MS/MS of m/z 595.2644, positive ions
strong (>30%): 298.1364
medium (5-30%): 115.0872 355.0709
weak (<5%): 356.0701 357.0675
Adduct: [2M+H]+
Neutral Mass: 297.1289
Formula: C14H17F2N3O2
Fragments: 298.1364 C14H18F2N3O2+; 115.0872 C5H11N2O+
Smiles: O=C1CCN(C(=O)NCCc2cc(F)ccc2F)CCN1
Instrument: Bruker timsTOF Pro 2
Collision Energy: 20 eV
Ccs: 222.4
